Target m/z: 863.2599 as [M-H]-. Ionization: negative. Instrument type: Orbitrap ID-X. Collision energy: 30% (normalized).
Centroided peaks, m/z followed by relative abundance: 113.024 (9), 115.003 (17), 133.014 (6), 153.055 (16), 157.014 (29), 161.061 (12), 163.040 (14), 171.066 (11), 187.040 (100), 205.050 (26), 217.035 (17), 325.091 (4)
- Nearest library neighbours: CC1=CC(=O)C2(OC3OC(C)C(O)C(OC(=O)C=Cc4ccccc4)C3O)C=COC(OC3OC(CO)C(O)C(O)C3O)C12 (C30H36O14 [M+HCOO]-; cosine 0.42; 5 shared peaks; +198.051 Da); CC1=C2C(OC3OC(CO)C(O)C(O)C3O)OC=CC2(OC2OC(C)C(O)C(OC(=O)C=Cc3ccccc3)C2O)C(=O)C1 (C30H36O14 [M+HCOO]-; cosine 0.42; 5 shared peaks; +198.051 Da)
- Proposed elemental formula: C40H48O21
- Hallmark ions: 163.040 = coumarate; 113.024 = hexuronic-acid or hexose ring fragment
- Identify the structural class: Pentacarboxylic acids and derivatives
- Structure, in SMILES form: CC(C)CC1(C(=O)OCc2ccc(OC3OC(CO)C(O)C(O)C3O)cc2)CC(=O)OC(C(=O)O)CC(=O)OCC2OC(O1)C(OC(=O)C=Cc1ccc(O)cc1)C(O)C2O
